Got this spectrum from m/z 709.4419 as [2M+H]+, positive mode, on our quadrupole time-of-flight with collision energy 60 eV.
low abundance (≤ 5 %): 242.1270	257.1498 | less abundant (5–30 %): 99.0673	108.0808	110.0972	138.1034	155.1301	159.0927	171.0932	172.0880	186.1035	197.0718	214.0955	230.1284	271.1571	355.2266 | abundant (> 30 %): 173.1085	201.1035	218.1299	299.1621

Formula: C19H26N6O
Precursor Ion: C38H53N12O2+
Smiles: CC(C)(C)n1cc(CNC2CC(=O)N(C3CC3)C2c2cccnc2)nn1
